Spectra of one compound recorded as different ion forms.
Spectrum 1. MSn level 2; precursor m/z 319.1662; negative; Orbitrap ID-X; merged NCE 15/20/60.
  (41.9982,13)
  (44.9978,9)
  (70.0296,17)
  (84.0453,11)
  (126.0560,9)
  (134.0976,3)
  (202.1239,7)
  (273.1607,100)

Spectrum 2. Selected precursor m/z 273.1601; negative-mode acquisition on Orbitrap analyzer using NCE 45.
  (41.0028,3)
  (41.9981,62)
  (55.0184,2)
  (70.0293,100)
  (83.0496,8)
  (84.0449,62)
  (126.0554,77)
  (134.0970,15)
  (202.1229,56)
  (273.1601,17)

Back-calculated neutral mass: 274.1680 from 319.1662 as [M+HCOO]-; 274.1674 from 273.1601 as [M-H]-.
Formula: C16H22N2O2
Fragments: from the [M+HCOO]- precursor, 273.1607 C16H21N2O2-, 126.0560 C6H8NO2-, 84.0453 C4H6NO-, 70.0296 C3H4NO-, 41.9982 CNO-
Smiles: CCc1cc(NC(=O)C2(C)CCC(=O)NC2)ccc1C
